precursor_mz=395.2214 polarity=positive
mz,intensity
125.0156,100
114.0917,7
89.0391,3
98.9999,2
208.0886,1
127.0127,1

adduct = [M+H]+
candidate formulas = C20H31ClN4O2 (+1.4 ppm), C15H32Cl2N8 (+3.6 ppm), C15H31FN6O3S (-5.4 ppm), C12H28FN10O2P (+5.8 ppm); 65 CHNOPSFCl formulas within 10 ppm
formula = C20H31ClN4O2
diagnostic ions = 125.0156 = chlorobenzyl
smiles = CN(CCN1CCOCC1)C(=O)NC1CCN(Cc2ccc(Cl)cc2)CC1
name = 1-{1-[(4-chlorophenyl)methyl]piperidin-4-yl}-3-methyl-3-[2-(morpholin-4-yl)ethyl]urea
instrument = Bruker timsTOF Pro 2
collision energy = 60 eV
ccs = 207.5
